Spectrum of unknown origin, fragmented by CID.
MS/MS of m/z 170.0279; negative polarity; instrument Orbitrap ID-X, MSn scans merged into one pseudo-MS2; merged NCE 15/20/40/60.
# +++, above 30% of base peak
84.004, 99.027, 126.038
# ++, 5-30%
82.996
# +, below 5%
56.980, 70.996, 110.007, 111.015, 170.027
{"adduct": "[M-H]-", "neutral_mass": "171.0354", "precursor_ion": "C7H8NO2S-", "fragments": "126.038 C6H8NS-", "neutral_losses": "CO2 (carbon dioxide) to 126.038", "formula": "C7H9NO2S", "rdbe": "4", "groups": "carboxylic acid, thiazole", "smiles": "CC(C)c1ncsc1C(=O)O"}
